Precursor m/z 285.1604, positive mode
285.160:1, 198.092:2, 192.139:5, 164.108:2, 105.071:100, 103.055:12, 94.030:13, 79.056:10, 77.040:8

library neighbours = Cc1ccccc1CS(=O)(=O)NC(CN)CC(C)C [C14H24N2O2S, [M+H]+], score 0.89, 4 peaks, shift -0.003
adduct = [M+H]+
candidate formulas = C11H26Cl2N4 (-1.2 ppm), C17H20N2O2 (+2.3 ppm), C7H18F2N8O2 (+3.7 ppm), C12H21ClN6 (+5.3 ppm), C11H22F2N2O4 (-5.8 ppm); 23 CHNOPSFCl formulas within 10 ppm
formula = C17H20N2O2
diagnostic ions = 77.040 = phenyl
smiles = O=C(c1ccc[nH]1)N(CCc1ccccc1)C1CCOC1
instrument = Bruker timsTOF Pro 2
collision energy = 40 eV
ccs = 163.0
